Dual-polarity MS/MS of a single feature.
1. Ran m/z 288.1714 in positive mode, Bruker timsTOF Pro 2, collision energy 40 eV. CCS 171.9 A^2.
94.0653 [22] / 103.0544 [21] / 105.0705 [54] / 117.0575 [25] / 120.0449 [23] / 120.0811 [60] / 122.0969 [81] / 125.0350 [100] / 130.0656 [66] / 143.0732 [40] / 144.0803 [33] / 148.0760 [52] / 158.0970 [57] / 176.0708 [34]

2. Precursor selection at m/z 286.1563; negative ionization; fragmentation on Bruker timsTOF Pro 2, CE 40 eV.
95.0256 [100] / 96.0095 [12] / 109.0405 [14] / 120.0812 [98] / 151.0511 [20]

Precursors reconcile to 287.1641 from 288.1714 as [M+H]+, 287.1636 from 286.1563 as [M-H]-.
FORMULA: C16H21N3O2
FRAGMENTS: from the [M-H]- precursor, 151.0511 C7H7N2O2-, 120.0812 C8H10N-, 109.0405 C5H5N2O-, 95.0256 C4H3N2O-
SMILES: CCc1ccccc1NC(=O)CCc1nc(C(C)C)no1
